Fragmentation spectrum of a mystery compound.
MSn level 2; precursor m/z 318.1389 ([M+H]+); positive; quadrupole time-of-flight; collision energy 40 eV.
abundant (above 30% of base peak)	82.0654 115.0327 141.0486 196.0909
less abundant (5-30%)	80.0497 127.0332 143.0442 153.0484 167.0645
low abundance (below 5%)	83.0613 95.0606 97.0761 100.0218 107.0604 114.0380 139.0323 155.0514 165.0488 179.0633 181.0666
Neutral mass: 317.1310. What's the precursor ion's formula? C15H20N5OS+. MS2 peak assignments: 196.0909 C9H14N3S+, 141.0486 C6H9N2S+, 82.0654 C5H8N+. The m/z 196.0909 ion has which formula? C9H14N3S+. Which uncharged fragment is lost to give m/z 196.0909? C6H6N2O. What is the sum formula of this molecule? C15H19N5OS. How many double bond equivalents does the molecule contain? 9. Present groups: amide; tertiary amine; aniline nitrogen; pyridine; piperazine; thiazole. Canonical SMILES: Cc1csc(N2CCN(CC(=O)Nc3ccncc3)CC2)n1.
